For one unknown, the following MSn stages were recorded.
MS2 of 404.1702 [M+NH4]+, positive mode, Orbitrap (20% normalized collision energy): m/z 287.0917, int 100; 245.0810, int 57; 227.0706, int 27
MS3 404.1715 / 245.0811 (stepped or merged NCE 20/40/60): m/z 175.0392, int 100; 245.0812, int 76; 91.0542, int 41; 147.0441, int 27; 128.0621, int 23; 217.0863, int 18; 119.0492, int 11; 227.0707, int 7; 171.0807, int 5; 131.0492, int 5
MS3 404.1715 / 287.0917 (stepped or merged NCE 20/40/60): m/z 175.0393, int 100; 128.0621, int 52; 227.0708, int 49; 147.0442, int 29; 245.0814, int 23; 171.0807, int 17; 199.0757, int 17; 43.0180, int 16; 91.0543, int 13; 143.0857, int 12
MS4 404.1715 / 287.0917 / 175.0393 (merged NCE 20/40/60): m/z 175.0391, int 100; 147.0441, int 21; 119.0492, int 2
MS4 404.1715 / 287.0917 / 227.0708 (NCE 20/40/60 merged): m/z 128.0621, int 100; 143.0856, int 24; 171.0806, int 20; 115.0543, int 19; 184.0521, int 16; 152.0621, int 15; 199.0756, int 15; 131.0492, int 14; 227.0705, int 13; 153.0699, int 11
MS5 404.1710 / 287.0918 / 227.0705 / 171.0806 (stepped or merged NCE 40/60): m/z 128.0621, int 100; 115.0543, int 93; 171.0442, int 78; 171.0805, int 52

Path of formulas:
C21H26NO7+, minus C7H13NO3 gives C14H13O4+
C21H26NO7+, minus C5H11NO2 gives C16H15O5+, minus C6H8O2 gives C10H7O3+
C21H26NO7+, minus C5H11NO2 gives C16H15O5+, minus C2H4O2 gives C14H11O3+, minus C2O2 gives C12H11O+
Formula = C21H22O7
Class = Phenylpropanoids and polyketides > Coumarins and derivatives > Pyranocoumarins
Smiles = O(C(=O)C(C)=CC)C1c2c(ccc3ccc(=O)oc23)OC(C)(C)C1OC(C)=O
Main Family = Apiaceae
